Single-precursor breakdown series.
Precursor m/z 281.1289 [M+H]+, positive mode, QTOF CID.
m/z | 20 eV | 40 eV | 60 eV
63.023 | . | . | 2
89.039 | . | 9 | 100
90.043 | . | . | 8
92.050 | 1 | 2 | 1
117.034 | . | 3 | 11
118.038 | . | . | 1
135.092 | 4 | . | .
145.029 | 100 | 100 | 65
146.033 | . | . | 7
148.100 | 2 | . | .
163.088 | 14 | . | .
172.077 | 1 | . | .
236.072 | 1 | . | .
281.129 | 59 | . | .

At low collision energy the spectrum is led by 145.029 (C9H5O2+); at high energy, 89.039 (C7H5+) takes over.
{"fragments": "163.088 C9H11N2O+, 145.029 C9H5O2+, 117.034 C8H5O+, 89.039 C7H5+", "formula": "C17H16N2O2", "smiles": "CCN(Cc1ccccn1)C(=O)c1coc2ccccc12"}
